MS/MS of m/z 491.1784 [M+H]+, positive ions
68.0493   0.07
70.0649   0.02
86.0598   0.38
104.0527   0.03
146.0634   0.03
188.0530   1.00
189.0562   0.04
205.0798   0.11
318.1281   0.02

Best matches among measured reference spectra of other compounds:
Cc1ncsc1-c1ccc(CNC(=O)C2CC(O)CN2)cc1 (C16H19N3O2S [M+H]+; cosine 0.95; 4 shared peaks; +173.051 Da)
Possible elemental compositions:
C23H30N4O4S2 (+0.6 ppm), C21H34Cl2F2O6 (+2.2 ppm), C25H37Cl2FS2 (+2.7 ppm); 179 CHNOPSFCl formulas within 5 ppm
Molecular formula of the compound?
C23H30N4O4S2
Give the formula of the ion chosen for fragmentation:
C23H31N4O4S2+
Diagnostic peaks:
70.0649 = pyrrolinium (proline/pyrrolidine immonium)
Assigned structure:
CC(=O)NC(C(=O)N1CC(O)CC1C(=O)NCc1ccc(-c2scnc2C)cc1)C(C)(C)S
Instrument:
Orbitrap ID-X
CE:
60% (normalized)
